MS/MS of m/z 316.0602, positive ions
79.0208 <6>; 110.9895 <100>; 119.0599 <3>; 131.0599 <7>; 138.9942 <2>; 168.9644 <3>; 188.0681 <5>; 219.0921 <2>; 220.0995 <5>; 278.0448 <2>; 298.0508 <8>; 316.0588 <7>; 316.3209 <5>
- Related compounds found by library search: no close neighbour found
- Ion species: [M+H]+
- Candidate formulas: C17H11F2NOS (-0.1 ppm), C7H9F4N7OS (+1.2 ppm), C11H13N3O6S (+1.3 ppm), C12H9N7O2S (-2.9 ppm), C14H12F3NO2S (-3.7 ppm); 36 CHNOPSFCl formulas within 5 ppm
- Anyone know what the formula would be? C14H12F3NO2S
- How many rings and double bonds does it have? 8
- Structure, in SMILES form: O=C(NCC(O)(c1ccccc1)C(F)(F)F)c1ccsc1
- Instrument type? Orbitrap ID-X
- CE: stepped or merged NCE 20/30/60
